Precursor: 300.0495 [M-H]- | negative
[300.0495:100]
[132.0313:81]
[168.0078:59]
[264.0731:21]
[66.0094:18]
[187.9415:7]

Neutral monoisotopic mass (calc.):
301.0578
Give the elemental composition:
C10H12ClN5O4
Molecule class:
Purine nucleosides
Which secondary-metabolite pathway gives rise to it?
Carbohydrates > Nucleosides > Purine nucleos(t)ides
Which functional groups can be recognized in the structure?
alcohol; imidazole; pyrimidine; aryl chloride
Exam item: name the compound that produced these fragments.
2-Chloroadenosine
Suggested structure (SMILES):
Nc1nc(Cl)nc2c1ncn2C1OC(CO)C(O)C1O
Literature-reported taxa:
Ophiocordyceps sinensis
Which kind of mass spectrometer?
Orbitrap ID-X
Energy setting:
stepped or merged NCE 20/30/60
